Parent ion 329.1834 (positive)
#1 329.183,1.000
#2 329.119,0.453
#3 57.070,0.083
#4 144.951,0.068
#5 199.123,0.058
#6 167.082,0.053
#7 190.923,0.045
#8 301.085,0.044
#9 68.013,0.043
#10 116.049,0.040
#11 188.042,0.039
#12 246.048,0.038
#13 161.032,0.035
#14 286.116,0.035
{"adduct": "[M+Na]+", "formula": "C17H26N2O3", "fragments": "199.123 C13H15N2+, 68.013 C3H2NO+, 57.070 C4H9+", "smiles": "COCCNC(=O)NCC1(c2ccc(OC)cc2)CCCC1", "instrument": "Orbitrap ID-X", "collision_energy": "merged NCE 20/45/60"}
